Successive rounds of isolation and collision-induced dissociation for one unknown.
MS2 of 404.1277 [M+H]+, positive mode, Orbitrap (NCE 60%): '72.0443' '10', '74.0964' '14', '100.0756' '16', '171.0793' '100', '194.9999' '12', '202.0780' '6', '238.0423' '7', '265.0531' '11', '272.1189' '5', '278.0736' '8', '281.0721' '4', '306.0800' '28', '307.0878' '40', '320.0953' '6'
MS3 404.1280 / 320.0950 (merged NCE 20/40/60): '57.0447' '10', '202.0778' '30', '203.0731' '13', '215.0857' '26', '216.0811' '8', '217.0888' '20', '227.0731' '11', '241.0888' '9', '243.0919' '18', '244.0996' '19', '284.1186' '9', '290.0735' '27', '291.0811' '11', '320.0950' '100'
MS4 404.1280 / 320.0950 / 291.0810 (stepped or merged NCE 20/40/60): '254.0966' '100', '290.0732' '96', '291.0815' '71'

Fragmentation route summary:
C22H19ClN5O+, minus C3H4N2O gives C19H15ClN3+, minus HN2 gives C19H14ClN+
What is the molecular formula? C22H18ClN5O
What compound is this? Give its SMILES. Cc1nnc(CC2C=C(c3ccc(Cl)cc3)c3ccccc3-n3c(C)nnc32)o1
Q: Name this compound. BET-BAY 002
